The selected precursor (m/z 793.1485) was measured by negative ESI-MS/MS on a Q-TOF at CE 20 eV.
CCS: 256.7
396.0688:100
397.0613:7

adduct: [2M-H]-
neutral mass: 397.0766
formula: C16H19N3O5S2
